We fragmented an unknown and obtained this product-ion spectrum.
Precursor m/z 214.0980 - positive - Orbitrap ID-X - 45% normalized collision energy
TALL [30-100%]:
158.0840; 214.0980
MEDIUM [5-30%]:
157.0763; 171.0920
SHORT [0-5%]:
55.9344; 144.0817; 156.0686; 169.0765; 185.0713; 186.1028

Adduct [M+H]+ -> M = 214.0980 - 1.0073 = 213.0907 Da
Filtering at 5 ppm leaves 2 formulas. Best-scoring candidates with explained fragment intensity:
C12H11N3O +2.4 ppm, 98%
C9H12FN3O2 -3.0 ppm, 0%
C12H11N3O accounts for the largest share of fragment intensity and is selected (+2.4 ppm, RDBE 9).
With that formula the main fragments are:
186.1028 C11H12N3+, loss of carbon monoxide (CO)
185.0713 C11H9N2O+, loss of CH3N
171.0920 C11H11N2+, loss of isocyanic acid (CHNO)
158.0840 C10H10N2+, loss of C2H2NO
157.0763 C10H9N2+, loss of C2H3NO
Cleaved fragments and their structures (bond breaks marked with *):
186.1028 *NCCc1[nH]c(-c2ccncc2)cc1*
185.0713 *Cc1[nH]c(-c2ccncc2)cc1C(*)=O
171.0920 *CCc1[nH]c(-c2ccncc2)cc1*
158.0840 *Cc1[nH]c(-c2ccncc2)cc1*
Correct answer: c12[nH]c(-c3ccncc3)cc1C(=O)NCC2 with formula C12H11N3O
Which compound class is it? Organoheterocyclic compounds > Pyrrolopyridines
